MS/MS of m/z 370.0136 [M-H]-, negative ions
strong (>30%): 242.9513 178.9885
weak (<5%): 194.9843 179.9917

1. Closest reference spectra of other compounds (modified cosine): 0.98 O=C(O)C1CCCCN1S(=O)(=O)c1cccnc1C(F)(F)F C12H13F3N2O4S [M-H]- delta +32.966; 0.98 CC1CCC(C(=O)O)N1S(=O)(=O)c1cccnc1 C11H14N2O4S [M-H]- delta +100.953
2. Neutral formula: C13H13ClF3NO4S
3. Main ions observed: 242.9513 C9H4ClO4S-, 178.9885 C7H3ClF3-
4. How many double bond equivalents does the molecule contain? 6
5. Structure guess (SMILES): O=C(O)C1CCCCN1S(=O)(=O)c1cc(Cl)cc(C(F)(F)F)c1
6. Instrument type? Bruker timsTOF Pro 2
7. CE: 40 eV
8. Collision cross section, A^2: 172.8
